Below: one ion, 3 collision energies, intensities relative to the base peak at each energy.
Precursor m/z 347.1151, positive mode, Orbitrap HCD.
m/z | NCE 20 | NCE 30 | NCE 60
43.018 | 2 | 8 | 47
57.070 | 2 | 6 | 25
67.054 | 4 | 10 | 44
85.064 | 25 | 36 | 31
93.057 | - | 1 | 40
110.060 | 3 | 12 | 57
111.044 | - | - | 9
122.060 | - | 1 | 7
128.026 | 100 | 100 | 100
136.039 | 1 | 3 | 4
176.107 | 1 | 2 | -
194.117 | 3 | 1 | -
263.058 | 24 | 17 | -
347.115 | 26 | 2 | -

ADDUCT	[M+H]+
FRAGMENTS	263.058 C13H12ClN2O2+; 128.026 C6H7ClN+; 110.060 C6H8NO+; 93.057 C6H7N+; 85.064 C5H9O+; 67.054 C5H7+; 57.070 C4H9+; 43.018 C2H3O+
FORMULA	C18H19ClN2O3
SMILES	O=C(Nc1ccc(Cl)cc1)Nc1cccc(OCC2CCCO2)c1
